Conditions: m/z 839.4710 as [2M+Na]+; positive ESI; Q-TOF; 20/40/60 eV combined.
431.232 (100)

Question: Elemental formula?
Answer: C25H32N2O3
Question: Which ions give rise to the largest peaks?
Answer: 431.232 C25H32N2NaO3+
